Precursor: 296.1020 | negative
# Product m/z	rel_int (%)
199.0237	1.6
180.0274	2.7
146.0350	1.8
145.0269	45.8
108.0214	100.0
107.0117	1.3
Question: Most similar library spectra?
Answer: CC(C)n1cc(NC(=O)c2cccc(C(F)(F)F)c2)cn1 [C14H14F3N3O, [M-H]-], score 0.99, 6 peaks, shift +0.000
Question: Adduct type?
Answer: [M-H-H2O]-
Question: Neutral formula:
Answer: C14H16F3N3O2
Question: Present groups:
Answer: lactam, urea, benzene ring, piperazine, trifluoromethyl
Question: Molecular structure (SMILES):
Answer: CCNC(=O)N1CCNC(=O)C1c1ccccc1C(F)(F)F
Question: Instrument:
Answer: Bruker timsTOF Pro 2
Question: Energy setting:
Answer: 60 eV
Question: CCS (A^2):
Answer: 170.4
